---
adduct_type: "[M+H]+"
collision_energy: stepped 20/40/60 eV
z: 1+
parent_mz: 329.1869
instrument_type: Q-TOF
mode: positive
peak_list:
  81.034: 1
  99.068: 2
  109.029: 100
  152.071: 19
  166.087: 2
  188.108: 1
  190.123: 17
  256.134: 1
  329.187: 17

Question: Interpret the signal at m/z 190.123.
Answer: C12H16NO+
Question: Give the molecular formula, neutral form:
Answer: C19H24N2O3
Question: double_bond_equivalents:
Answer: 9
Question: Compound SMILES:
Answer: Cc1ccoc1C(=O)N(C)CC1OCCN(C)C1c1ccccc1
